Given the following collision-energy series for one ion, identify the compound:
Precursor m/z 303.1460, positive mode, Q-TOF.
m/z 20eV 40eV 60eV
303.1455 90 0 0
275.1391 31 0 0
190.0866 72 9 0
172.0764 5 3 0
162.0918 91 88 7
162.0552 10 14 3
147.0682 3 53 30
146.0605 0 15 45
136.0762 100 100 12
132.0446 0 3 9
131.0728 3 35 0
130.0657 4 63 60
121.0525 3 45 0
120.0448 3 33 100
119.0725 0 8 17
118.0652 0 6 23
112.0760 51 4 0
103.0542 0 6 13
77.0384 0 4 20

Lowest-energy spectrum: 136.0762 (C8H10NO+) on top. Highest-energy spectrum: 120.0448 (C7H6NO+) on top.
- Adduct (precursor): [M+H]+
- Peak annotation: 190.0866 C11H12NO2+, 162.0918 C10H12NO+, 162.0552 C9H8NO2+, 147.0682 C7H7N4+, 146.0605 C9H8NO+, 136.0762 C8H10NO+, 131.0728 C9H9N+, 130.0657 C9H8N+
- What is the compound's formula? C15H18N4O3
- SMILES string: COc1ccccc1N1CCC(n2cc(CCO)nn2)C1=O
